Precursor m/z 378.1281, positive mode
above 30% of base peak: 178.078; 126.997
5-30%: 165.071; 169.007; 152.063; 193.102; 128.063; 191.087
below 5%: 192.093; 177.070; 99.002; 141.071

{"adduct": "[M+H]+", "neutral_mass": "377.1198", "candidate_formulas": "C21H19N3O2S (+2.7 ppm), C13H24ClN7S2 (-4.0 ppm), C12H18F2N7O3P (+8.3 ppm), C16H24ClNO7 (-8.8 ppm), C18H21Cl2N5 (+9.1 ppm); 115 CHNOPSFCl formulas within 10 ppm", "formula": "C21H19N3O2S", "fragments": "193.102 C15H13+, 191.087 C15H11+, 178.078 C14H10+, 169.007 C6H5N2O2S+, 165.071 C13H9+, 152.063 C12H8+, 128.063 C10H8+, 126.997 C4H3N2OS+", "smiles": "CC(=O)Nc1nc(C(=O)N2CC=C(c3cccc4ccccc34)CC2)cs1", "instrument": "Bruker timsTOF Pro 2", "collision_energy": "60 eV", "ccs": "194.6"}
